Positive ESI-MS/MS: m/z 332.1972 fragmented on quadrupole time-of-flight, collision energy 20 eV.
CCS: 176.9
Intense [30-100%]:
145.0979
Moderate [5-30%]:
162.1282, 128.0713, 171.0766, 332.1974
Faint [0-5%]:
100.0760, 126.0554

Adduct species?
[M+H]+
MolecularFormula:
C18H25N3O3
Identify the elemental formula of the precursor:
C18H26N3O3+
Structure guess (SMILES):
NC(=O)C1CCC(CNC(=O)NC2CCCC2c2ccccc2)O1
